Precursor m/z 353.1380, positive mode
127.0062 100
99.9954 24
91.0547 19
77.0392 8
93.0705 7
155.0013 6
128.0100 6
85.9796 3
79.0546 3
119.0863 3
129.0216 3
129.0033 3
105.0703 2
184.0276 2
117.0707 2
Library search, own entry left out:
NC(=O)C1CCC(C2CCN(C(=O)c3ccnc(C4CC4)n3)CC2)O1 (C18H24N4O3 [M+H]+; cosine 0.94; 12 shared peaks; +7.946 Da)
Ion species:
[M+H]+
Empirical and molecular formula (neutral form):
C16H21ClN4O3
Name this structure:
(2R,5S)-5-[1-(5-chloro-2-methylpyrimidine-4-carbonyl)piperidin-4-yl]oxolane-2-carboxamide
Resolved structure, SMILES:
Cc1ncc(Cl)c(C(=O)N2CCC(C3CCC(C(N)=O)O3)CC2)n1
Which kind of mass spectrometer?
Bruker timsTOF Pro 2
Which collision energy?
60 eV
Collision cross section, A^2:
173.9
